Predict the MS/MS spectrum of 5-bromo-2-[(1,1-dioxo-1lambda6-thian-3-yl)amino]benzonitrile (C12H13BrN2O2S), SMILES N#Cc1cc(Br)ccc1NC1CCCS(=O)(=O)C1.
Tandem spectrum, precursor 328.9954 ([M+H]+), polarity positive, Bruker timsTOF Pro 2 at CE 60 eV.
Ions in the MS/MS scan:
major [above 30% of base peak]: m/z 67.055 [C5H7+]; 91.043; 118.053 [C7H6N2+]; 196.971 [C7H6BrN2+]
moderate [5-30%]: m/z 65.040 [C5H5+]; 90.034; 117.045 [C7H5N2+]; 142.949; 155.060 [C10H7N2+]; 169.960 [C6H5BrN+]; 195.964 [C7H5BrN2+]
minor [below 5%]: m/z 97.011; 133.032 [C5H9O2S+]; 144.068 [C9H8N2+]; 181.077; 249.004 [C11H10BrN2+]
Ion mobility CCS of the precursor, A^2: 164.5
